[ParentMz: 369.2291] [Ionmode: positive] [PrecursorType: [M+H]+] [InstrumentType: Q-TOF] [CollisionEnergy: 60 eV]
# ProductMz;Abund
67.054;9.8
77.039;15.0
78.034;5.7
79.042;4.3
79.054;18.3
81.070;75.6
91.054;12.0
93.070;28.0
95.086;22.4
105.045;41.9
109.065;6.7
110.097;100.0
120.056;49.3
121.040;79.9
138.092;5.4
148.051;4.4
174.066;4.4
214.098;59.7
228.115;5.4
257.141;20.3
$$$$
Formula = C21H28N4O2
Smiles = c1ncccc1-c1noc(C23CCCC2CN(C(=O)CC(C)C(C)C)C3)n1
